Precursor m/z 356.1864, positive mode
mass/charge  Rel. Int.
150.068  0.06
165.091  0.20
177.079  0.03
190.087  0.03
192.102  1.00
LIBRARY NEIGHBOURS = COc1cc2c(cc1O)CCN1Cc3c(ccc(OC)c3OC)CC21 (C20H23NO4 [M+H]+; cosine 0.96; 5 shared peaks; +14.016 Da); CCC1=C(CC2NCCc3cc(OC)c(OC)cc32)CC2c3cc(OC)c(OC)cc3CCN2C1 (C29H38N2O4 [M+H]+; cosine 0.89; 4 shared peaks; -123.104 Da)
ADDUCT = [M+H]+
FORMULA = C21H25NO4
RDBE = 10
SMILES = COc1cc2c(cc1OC)C1Cc3ccc(OC)c(OC)c3CN1CC2
NAME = Rotundine
REPORTED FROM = Corydalis cava, Stephania venosa and 49 more
INSTRUMENT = Orbitrap ID-X
COLLISION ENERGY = NCE 45%
